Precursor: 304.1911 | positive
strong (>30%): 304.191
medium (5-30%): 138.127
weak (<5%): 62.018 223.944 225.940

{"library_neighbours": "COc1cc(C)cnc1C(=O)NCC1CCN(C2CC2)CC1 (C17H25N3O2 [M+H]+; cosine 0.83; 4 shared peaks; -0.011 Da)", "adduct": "[M]+", "formula": "C18H26NO3+", "precursor_ion": "C18H26NO3+", "fragments": "138.127 C9H16N+", "class": "Alkaloids and derivatives / Tropane alkaloids", "groups": "ester; alcohol; quaternary ammonium; benzene ring; piperidine; pyrrolidine", "smiles": "C[N+]1(C)C2CCC1CC(OC(=O)C(CO)c1ccccc1)C2", "name": "Methylatropine", "instrument": "Orbitrap ID-X", "collision_energy": "NCE 20%"}
